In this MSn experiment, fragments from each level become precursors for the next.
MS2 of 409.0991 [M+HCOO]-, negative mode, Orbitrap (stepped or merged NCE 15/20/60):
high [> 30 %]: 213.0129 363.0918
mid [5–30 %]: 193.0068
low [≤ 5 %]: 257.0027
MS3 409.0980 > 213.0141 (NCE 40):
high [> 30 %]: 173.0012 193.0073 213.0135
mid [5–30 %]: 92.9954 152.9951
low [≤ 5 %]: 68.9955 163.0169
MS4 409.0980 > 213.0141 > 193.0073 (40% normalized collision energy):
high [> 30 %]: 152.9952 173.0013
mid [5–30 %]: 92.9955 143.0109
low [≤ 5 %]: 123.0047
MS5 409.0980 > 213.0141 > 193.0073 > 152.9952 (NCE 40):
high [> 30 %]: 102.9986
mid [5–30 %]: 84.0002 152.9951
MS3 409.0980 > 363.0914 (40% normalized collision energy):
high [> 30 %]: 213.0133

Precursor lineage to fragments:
C17H15F6N2O3- -(C9H12N2O3)-> C8H3F6- -(FH)-> C8H2F5-
C17H15F6N2O3- -(CH2O2)-> C16H13F6N2O-
Empirical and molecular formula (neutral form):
C16H14F6N2O
SMILES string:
c1cccn1CCCNC(=O)c1cc(C(F)(F)F)cc(C(F)(F)F)c1
